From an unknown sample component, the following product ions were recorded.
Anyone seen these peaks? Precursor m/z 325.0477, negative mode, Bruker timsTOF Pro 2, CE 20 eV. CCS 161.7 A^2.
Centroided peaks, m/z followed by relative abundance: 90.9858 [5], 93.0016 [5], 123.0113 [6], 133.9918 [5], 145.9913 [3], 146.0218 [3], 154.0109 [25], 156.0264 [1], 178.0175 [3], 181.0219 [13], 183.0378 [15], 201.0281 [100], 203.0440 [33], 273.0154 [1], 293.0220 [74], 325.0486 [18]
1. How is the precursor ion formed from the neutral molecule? [M-H]-
2. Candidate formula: C11H13F3N2O4S
3. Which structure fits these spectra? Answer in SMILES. COCCS(=O)(=O)NCC(=O)Nc1ccc(F)c(F)c1F
